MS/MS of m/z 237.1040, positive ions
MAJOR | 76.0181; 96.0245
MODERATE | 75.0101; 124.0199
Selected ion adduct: [M+H-CH3OH]+
Molecular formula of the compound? C13H17FN2O3
Formula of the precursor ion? C12H14FN2O2+
Main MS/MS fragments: 124.0199 C6H3FNO+, 96.0245 C5H3FN+, 76.0181 C5H2N+, 75.0101 C5HN+
What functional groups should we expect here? amide, methoxy, pyridine, morpholine, aryl fluoride
Any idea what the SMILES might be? COCCC1COCCN1C(=O)c1cncc(F)c1
Which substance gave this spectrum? 4-(5-fluoropyridine-3-carbonyl)-3-(2-methoxyethyl)morpholine
Instrument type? Bruker timsTOF Pro 2
Energy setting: 60 eV
CCS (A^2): 146.7
